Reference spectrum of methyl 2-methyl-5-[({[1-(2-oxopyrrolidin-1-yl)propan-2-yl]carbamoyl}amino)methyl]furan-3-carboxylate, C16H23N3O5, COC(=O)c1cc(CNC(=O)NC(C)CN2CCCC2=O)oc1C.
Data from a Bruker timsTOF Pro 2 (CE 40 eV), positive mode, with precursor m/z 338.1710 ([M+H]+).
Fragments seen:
m/z & intensità \\
93.035 & 2 \\
98.097 & 4 \\
121.029 & 57 \\
126.092 & 100 \\
143.119 & 2 \\
153.055 & 60 \\
169.098 & 29 \\
Collision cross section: 252.5
